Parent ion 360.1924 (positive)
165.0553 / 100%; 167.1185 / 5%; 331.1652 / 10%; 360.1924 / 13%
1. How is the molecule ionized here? [M+H]+
2. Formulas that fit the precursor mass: C12H25N9O2S (-0.2 ppm), C14H28F3N3O2S (-0.9 ppm), C19H25N3O4 (+1.7 ppm), C22H24F3N (-2.7 ppm); 50 CHNOPSFCl formulas within 10 ppm
3. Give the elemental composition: C19H25N3O4
4. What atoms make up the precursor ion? C19H26N3O4+
5. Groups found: methoxy; secondary amine; benzene ring; pyrazole
6. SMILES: CCn1nccc1C1OCCC1CNCc1cc(OC)c2c(c1)OCO2
7. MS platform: Bruker timsTOF Pro 2
8. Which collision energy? 20 eV
9. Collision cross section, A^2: 186.3
